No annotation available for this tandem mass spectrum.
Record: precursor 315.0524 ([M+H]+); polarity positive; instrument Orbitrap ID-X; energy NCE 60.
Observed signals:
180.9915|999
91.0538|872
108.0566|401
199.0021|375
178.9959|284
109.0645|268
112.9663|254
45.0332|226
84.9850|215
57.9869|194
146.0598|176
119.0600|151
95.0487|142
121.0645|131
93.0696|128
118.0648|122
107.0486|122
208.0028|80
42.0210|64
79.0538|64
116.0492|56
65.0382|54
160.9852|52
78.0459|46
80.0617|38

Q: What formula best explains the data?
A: C12H9F3N4OS
Q: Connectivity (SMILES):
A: Cc1cccc(OCc2nn3c(C(F)(F)F)nnc3s2)c1
